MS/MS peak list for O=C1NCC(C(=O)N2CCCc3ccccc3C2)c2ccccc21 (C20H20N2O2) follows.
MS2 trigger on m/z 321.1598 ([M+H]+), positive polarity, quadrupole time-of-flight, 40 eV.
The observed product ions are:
89.0388 7 "C7H5+"
91.0544 14 "C7H7+"
103.0547 2 "C8H7+"
105.0703 46 "C8H9+"
115.0549 3 "C9H7+"
116.0624 7 "C9H8+"
117.0340 5 "C8H5O+"
128.0511 5 "C9H6N+"
129.0706 6 "C10H9+"
131.0861 100 "C10H11+"
134.0607 4 "C8H8NO+"
145.0289 15 "C9H5O2+"
146.0604 6 "C9H8NO+"
162.0554 5 "C9H8NO2+"
174.0559 5 "C10H8NO2+"
229.1015 2
246.1282 2 "C18H16N+"
264.1392 6 "C18H18NO+"
292.1342 4 "C19H18NO2+"
CCS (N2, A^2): 173.6
